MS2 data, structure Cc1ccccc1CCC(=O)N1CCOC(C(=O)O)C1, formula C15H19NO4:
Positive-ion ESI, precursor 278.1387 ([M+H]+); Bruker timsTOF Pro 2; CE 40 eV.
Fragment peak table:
m/z=77.039 relInt=0.06
m/z=79.055 relInt=0.02
m/z=86.060 relInt=0.44
m/z=91.055 relInt=0.15
m/z=103.055 relInt=0.07
m/z=105.071 relInt=1.00
m/z=117.071 relInt=0.05
m/z=119.086 relInt=0.47
m/z=132.066 relInt=0.14
